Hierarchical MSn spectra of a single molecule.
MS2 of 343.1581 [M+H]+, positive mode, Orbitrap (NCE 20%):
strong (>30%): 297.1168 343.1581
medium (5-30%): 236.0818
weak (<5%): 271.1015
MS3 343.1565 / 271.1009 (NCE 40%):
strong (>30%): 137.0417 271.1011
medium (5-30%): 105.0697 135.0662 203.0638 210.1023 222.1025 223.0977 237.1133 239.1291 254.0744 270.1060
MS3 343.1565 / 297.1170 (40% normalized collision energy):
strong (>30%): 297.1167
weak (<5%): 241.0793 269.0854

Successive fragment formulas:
C18H23N4OS+, minus C4H8O gives C14H15N4S+
C18H23N4OS+, minus C2H6O gives C16H17N4S+
- What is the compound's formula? C18H22N4OS
- Structure, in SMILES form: c1cc(-n2ncc3c(C)nnc(SCCOCC)c32)cc(C)c1C
